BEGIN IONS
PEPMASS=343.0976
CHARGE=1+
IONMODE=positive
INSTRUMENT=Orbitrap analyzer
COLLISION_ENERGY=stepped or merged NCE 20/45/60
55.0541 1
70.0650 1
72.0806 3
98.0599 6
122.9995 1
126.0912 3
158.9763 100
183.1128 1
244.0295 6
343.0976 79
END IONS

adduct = [M+H]+
formula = C16H20Cl2N2O2
smiles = O=C(C1CN(Cc2ccc(Cl)cc2Cl)CCO1)N1CCCC1
